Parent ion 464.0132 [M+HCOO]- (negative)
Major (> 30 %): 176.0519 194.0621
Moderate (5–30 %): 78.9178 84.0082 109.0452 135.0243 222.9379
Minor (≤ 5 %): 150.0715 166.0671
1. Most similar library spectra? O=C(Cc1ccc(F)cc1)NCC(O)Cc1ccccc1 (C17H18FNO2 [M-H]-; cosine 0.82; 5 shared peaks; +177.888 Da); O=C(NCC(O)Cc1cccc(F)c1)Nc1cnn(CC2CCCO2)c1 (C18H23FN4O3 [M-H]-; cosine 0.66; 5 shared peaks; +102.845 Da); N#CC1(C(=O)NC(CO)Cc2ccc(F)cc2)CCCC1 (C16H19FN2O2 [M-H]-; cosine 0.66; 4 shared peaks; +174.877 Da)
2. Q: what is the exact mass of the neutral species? 419.0144
3. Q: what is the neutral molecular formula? C17H14BrF4NO2
4. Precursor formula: C18H15BrF4NO4-
5. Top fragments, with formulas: 194.0621 C10H9FNO2-; 176.0519 C10H7FNO-; 84.0082 C3H2NO2-
6. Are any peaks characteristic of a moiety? 78.9178 = bromide
7. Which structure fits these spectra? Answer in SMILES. O=C(Cc1ccc(F)cc1)NC(CO)c1ccc(Br)cc1C(F)(F)F
8. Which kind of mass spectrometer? Bruker timsTOF Pro 2
9. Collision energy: 40 eV
10. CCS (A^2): 194.9
